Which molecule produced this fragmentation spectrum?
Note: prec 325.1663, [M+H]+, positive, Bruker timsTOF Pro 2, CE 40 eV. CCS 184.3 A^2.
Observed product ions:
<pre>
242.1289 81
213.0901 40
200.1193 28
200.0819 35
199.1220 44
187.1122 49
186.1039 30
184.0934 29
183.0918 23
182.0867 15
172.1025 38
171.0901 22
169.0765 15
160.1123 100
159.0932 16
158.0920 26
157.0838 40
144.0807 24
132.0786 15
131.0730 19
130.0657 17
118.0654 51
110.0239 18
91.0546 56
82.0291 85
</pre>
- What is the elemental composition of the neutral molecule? C18H20N4O2
- 2D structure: CCCc1c(NC(=O)c2cc(C)no2)cnn1-c1cccc(C)c1
